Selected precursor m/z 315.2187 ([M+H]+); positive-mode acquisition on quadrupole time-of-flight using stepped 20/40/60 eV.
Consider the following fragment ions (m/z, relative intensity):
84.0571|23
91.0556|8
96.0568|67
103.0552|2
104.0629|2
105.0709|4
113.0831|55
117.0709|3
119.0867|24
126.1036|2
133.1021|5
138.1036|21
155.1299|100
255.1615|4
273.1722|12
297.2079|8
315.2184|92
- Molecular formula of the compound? C18H26N4O
- What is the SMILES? CCc1ccc(CCC(=O)NCCc2nncn2C(C)C)cc1
- What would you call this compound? 3-(4-ethylphenyl)-N-{2-[4-(propan-2-yl)-4H-1,2,4-triazol-3-yl]ethyl}propanamide
